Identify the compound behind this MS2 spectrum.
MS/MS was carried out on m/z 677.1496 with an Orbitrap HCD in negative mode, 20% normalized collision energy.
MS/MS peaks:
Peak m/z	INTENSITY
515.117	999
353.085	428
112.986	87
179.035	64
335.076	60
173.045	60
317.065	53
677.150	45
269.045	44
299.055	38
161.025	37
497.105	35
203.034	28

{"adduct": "[M-H]-", "formula": "C34H30O15", "smiles": "C1(O)(C(=O)O)CC(OC(=O)C=Cc2ccc(O)c(O)c2)C(OC(=O)C=Cc2ccc(O)c(O)c2)C(OC(=O)C=Cc2ccc(O)c(O)c2)C1", "name": "3,4,5-tricaffeoylquinic acid"}
